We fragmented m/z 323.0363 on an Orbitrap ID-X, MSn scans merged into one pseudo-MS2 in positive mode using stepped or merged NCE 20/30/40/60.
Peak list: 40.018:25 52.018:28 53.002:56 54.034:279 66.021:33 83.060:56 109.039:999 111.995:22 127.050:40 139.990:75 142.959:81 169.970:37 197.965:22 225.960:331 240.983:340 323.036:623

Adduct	[M+H]+
Formula	C13H11ClN4O2S
Smiles	COc1ccc(Cl)c2sc(NC(=O)c3ccnn3C)nc12
